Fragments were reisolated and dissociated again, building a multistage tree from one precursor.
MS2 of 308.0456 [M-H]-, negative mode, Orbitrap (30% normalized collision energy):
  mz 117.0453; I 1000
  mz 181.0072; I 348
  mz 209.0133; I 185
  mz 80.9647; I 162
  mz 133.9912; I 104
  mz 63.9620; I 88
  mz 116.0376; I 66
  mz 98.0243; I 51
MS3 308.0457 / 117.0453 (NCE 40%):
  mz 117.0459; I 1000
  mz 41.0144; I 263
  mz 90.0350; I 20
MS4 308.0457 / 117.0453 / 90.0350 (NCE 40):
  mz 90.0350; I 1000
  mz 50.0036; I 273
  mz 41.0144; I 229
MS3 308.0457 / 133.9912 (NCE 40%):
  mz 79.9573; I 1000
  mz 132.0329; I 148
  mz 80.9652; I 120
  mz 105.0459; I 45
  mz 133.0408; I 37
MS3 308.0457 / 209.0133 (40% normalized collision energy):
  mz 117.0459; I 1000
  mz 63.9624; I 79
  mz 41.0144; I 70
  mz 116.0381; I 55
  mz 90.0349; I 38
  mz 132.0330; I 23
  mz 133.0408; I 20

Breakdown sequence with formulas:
C11H10N5O4S-, minus C8H6N4O gives C3H4NO3S-
C11H10N5O4S-, minus C4H5NO2 gives C7H5N4O2S-
{"formula": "C11H11N5O4S", "smiles": "O=C(O)C1(NS(=O)(=O)c2ccc(-n3cnnn3)cc2)CC1"}
